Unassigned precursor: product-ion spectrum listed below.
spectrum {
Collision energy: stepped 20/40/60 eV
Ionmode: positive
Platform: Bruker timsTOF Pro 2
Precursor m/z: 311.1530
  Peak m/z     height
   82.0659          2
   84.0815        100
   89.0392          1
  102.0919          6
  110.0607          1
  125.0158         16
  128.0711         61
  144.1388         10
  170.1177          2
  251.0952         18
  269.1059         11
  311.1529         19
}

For [M+H]+ the neutral molecule weighs 311.1530 - 1.0073 = 310.1457.
Taking C16H23ClN2O2 from the 30 candidates at 10 ppm (+3.0 ppm error, RDBE 6).
How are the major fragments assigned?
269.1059 C13H18ClN2O2+, loss of propene (C3H6)
251.0952 C13H16ClN2O+, loss of C3H8O
144.1388 C8H18NO+, loss of C8H6ClNO
128.0711 C6H10NO2+, loss of C10H14ClN
125.0158 C7H6Cl+, loss of C9H18N2O2; chlorobenzyl
102.0919 C5H12NO+, loss of C11H12ClNO
84.0815 C5H10N+, loss of C11H14ClNO2; tetrahydropyridinium (piperidine type)
Putative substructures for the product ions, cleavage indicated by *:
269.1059 *OC1CCCN(C(=O)NCc2ccccc2Cl)C1
251.0952 *C1CCCN(C(=O)NCc2ccccc2Cl)C1
144.1388 *N1CCCC(OC(C)C)C1
128.0711 *OC1CCCN(C(*)=O)C1
Output: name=N-[(2-chlorophenyl)methyl]-3-(propan-2-yloxy)piperidine-1-carboxamide; formula=C16H23ClN2O2; smiles=CC(C)OC1CCCN(C(=O)NCc2ccccc2Cl)C1
